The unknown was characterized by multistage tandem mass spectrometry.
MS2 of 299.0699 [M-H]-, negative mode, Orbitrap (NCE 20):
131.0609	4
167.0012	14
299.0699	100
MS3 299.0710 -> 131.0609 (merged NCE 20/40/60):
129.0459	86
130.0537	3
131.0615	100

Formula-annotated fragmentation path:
C15H12ClN4O- -(C7H5ClN2O)-> C8H7N2-
1. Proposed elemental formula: C15H13ClN4O
2. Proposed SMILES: O=C(Cc1c[nH]c2ncccc12)NCc1cc(Cl)ccn1
